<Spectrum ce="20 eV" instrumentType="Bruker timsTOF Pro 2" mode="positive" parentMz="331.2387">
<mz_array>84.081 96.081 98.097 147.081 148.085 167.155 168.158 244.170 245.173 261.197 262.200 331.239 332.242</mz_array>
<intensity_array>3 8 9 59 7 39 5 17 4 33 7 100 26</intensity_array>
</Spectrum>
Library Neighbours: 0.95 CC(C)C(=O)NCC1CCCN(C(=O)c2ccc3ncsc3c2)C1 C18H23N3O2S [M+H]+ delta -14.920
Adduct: [M+H]+
Candidate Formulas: C13H30N8S (0.0 ppm), C20H30N2O2 (+2.1 ppm), C19H35ClO2 (-3.4 ppm), C15H28F2N6 (-8.9 ppm), C18H29F3N2 (+9.5 ppm); 13 CHNOPSFCl formulas within 10 ppm
Formula: C20H30N2O2
Fragments: 261.197 C16H25N2O+; 244.170 C16H22NO+; 167.155 C10H19N2+; 147.081 C10H11O+; 98.097 C6H12N+; 96.081 C6H10N+; 84.081 C5H10N+
Diagnostic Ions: 84.081 = tetrahydropyridinium (piperidine type)
Name: 2-methyl-N-({1-[4-(propan-2-yl)benzoyl]piperidin-3-yl}methyl)propanamide
Smiles: CC(C)C(=O)NCC1CCCN(C(=O)c2ccc(C(C)C)cc2)C1
